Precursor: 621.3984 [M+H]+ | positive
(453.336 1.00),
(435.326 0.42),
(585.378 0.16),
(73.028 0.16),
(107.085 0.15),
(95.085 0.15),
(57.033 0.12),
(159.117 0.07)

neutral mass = 620.3924
candidate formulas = C41H58Cl2 (-0.7 ppm), C35H56O9 (-2.1 ppm), C25H56F3N8O2PS (-4.1 ppm); 133 CHNOPSFCl formulas within 5 ppm
formula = C35H56O9
fragments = 585.378 C35H53O7+, 453.336 C30H45O3+, 435.326 C30H43O2+, 107.085 C8H11+, 73.028 C3H5O2+
smiles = CC1CC2OC3(OC2C(C)(C)O)C1C1(C)CCC24CC25CCC(OC2OCC(O)C(O)C2O)C(C)(C)C5CCC4C1(C)C3O
name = Cimigenol 3-O-beta-D-xylopyranoside
instrument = Orbitrap ID-X, MSn scans merged into one pseudo-MS2
collision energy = merged NCE 15/20/40/60
